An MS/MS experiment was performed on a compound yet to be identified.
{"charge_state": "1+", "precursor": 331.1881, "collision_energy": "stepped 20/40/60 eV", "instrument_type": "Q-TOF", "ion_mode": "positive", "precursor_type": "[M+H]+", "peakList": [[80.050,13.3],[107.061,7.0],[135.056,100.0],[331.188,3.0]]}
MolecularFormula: C16H22N6O2. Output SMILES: CNc1ccc(C(=O)N2CCCC(c3nc(N(C)C)no3)C2)cn1.
